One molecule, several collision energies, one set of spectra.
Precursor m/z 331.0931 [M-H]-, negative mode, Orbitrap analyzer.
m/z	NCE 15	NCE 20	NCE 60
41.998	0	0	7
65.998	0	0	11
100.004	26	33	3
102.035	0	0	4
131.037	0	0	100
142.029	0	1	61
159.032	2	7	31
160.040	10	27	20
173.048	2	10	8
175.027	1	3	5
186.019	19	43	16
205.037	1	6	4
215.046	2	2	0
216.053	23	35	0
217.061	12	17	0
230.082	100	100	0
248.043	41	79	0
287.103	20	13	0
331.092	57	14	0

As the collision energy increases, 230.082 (C13H12NO3-) gives way to 131.037 (C8H5NO-) as the dominant ion.
FRAGMENTS: 287.103 C15H15N2O4-, 248.043 C11H8N2O5-, 230.082 C13H12NO3-, 217.061 C11H9N2O3-, 186.019 C10H4NO3-, 173.048 C10H7NO2-, 160.040 C9H6NO2-, 159.032 C9H5NO2-
FORMULA: C16H16N2O6
NAME: Desidustat
SMILES: O=C(O)CNC(=O)c1c(O)c2ccccc2n(OCC2CC2)c1=O
